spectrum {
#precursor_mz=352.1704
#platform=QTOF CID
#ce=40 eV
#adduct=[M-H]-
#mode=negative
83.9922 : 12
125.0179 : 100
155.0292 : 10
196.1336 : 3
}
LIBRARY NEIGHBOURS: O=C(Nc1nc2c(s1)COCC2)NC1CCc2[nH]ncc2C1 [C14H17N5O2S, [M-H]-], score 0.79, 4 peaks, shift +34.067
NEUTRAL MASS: 353.1773
FORMULA: C17H27N3O3S
FRAGMENTS: 196.1336 C11H18NO2-, 155.0292 C6H7N2OS-, 125.0179 C5H5N2S-, 83.9922 C3H2NS-
SMILES: CC1CC(C)(C)CC(CO)(NC(=O)Nc2nc3c(s2)COCC3)C1
